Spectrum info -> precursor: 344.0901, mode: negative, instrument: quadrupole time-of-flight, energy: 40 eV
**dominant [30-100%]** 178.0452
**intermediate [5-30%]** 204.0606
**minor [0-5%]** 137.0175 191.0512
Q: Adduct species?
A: [M-H]-
Q: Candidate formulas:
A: C10H21Cl2N5O4 (+0.9 ppm), C17H19N3OS2 (+1.2 ppm), C9H21ClN5O5P (+1.4 ppm), C8H18Cl2FN9O (-6.3 ppm), C12H17FN5O4P (-8.2 ppm); 77 CHNOPSFCl formulas within 10 ppm
Q: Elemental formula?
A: C17H19N3OS2
Q: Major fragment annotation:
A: 204.0606 C10H10N3S-; 178.0452 C8H8N3S-
Q: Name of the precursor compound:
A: 2,5-dimethyl-N-(2-phenylmethanesulfinylethyl)thieno[2,3-d]pyrimidin-4-amine
Q: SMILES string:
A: Cc1nc(NCCS(=O)Cc2ccccc2)c2c(C)csc2n1
